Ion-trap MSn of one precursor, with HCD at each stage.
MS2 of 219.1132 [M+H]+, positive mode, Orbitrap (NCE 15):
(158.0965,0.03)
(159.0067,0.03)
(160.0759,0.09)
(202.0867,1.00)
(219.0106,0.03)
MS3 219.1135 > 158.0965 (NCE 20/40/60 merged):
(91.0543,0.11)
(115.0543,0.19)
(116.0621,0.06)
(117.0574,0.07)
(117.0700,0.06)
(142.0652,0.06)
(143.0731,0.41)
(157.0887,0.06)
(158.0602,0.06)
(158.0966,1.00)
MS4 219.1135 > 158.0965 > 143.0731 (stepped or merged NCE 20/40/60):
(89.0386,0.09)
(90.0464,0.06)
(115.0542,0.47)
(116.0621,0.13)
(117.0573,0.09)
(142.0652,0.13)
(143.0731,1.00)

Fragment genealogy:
C12H15N2O2+ -(CH3NO2)-> C11H12N+ -(CH3)-> C10H9N+
Question: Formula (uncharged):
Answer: C12H14N2O2
Question: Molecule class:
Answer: Organoheterocyclic compounds > Indoles and derivatives > Indolyl carboxylic acids and derivatives
Question: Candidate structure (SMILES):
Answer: Cn1cc(CC(N)C(=O)O)c2ccccc21
Question: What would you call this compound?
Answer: 1-Methyl-L-tryptophan
Question: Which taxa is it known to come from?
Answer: Aspergillus fumigatus
